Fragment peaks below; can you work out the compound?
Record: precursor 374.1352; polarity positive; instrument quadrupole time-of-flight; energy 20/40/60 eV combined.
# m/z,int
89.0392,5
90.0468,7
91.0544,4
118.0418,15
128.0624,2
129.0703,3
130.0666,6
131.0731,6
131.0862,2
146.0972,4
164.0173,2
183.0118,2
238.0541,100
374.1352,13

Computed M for [M+H]+: 374.1352 - 1.0073 = 373.1279
Taking C16H21F2N3O3S from the 101 candidates at 10 ppm (+2.0 ppm error, RDBE 7).
Working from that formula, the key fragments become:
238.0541 C11H12NO3S+, loss of C5H10F2N2
131.0731 C9H9N+, loss of C7H13F2N2O3S
130.0666 C6H9FNO+, loss of C10H13FN2O2S
91.0544 C7H7+, loss of C9H15F2N3O3S
Matched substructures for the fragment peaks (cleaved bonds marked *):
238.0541 *C(=O)c1cc(S(=O)(=O)NC2CC2)ccc1C
91.0544 *c1ccc(C)c(*)c1
The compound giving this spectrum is N-cyclopropyl-3-[2-(difluoromethyl)piperazine-1-carbonyl]-4-methylbenzene-1-sulfonamide, C16H21F2N3O3S, SMILES Cc1ccc(S(=O)(=O)NC2CC2)cc1C(=O)N1CCNCC1C(F)F.
